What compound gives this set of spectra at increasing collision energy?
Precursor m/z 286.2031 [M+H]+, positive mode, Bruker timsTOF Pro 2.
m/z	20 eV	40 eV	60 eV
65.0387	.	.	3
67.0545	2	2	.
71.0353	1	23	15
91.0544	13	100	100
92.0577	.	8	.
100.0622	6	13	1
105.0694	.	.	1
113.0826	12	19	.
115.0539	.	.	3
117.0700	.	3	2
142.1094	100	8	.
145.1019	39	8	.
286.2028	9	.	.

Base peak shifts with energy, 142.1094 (C5H12N5+) first, then 91.0544 (C7H7+) at the top of the ramp.
Q: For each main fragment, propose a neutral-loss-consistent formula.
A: 145.1019 C11H13+, 142.1094 C5H12N5+, 113.0826 C4H9N4+, 100.0622 C2H6N5+, 91.0544 C7H7+, 71.0353 CH3N4+
Q: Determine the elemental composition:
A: C16H23N5
Q: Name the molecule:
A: [cyclobutyl(phenyl)methyl][(1-propyl-1H-1,2,3,4-tetrazol-5-yl)methyl]amine
Q: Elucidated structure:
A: CCCn1nnnc1CNC(c1ccccc1)C1CCC1
